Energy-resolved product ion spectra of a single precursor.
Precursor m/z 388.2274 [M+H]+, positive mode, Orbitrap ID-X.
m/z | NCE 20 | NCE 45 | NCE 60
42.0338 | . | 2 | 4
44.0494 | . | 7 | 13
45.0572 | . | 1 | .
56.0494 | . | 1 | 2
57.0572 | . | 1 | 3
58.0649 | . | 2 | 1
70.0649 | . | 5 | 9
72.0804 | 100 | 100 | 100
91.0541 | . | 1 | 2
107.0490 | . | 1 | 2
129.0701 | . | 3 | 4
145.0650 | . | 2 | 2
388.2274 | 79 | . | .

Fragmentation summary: 72.0804 C4H10N+, 44.0494 C2H6N+. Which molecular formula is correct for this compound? C26H29NO2. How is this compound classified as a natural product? Shikimates and Phenylpropanoids; Flavonoids. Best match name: 4-Hydroxytamoxifen. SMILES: C(CC)(=C(c1ccc(O)cc1)c1ccc(OCCN(C)C)cc1)c1ccccc1. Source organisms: Penicillium aurantiacobrunneum.
